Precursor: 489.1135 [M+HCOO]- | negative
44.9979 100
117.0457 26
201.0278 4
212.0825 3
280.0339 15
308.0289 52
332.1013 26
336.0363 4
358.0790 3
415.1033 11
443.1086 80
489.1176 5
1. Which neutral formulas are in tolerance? C20H15F3N6O3 (-1.1 ppm), C14H23ClF2N6O4S (-1.2 ppm), C11H21ClF4N6O6 (+1.3 ppm), C17H27ClF6S2 (+1.4 ppm), C21H24F3O3PS (+3.9 ppm); 156 CHNOPSFCl formulas within 5 ppm
2. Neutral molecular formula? C20H15F3N6O3
3. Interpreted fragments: 443.1086 C20H14F3N6O3-
4. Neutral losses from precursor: CH2O2 (formic acid from the adduct) to 443.1086
5. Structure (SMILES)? CN(C(=O)Cn1cnc2c(nnn2-c2ccc(OC(F)(F)F)cc2)c1=O)c1ccccc1
6. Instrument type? Orbitrap ID-X
7. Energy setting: NCE 20
